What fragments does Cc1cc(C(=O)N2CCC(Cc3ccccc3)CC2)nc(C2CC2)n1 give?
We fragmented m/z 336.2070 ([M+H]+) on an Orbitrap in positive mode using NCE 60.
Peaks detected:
STRONG (>30%) | 68.0491 [C4H6N+]; 133.0756 [C8H9N2+]; 135.0913 [C8H11N2+]
MEDIUM (5-30%) | 66.0335 [C4H4N+]; 91.0538 [C7H7+]; 92.0491 [C6H6N+]; 143.0599 [C9H7N2+]; 174.1276 [C12H16N+]
